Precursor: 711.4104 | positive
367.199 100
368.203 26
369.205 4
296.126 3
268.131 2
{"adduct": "[2M+Na]+", "formula": "C20H28N2O3", "fragments": "367.199 C20H28N2NaO3+, 296.126 C16H19NNaO3+", "smiles": "c1cccc(CC(NC(=O)C(C)OCC2CC2)C(=O)N2CCCC2)c1", "instrument": "Bruker timsTOF Pro 2", "collision_energy": "40 eV", "ccs": "276.6"}
